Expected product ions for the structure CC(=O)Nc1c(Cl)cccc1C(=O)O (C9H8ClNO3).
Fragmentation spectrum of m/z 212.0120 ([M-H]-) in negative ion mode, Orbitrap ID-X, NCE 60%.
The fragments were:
strong (>30%): 90.0344 126.0110
medium (5-30%): 41.0029
weak (<5%): 91.0184
